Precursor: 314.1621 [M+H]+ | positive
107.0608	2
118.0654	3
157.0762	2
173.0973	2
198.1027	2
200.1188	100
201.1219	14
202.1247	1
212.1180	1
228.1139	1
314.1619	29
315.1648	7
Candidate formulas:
C16H19N5O2 (+3.0 ppm), C11H25FN3O4P (-5.9 ppm), C11H19F4N5O (+7.2 ppm); 27 CHNOPSFCl formulas within 10 ppm
Molecular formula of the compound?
C16H19N5O2
Canonical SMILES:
COCc1noc(C(C)Nc2cnn(-c3ccccc3)c2C)n1
Instrument:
Bruker timsTOF Pro 2
Energy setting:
20 eV
Collision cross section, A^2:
173.0
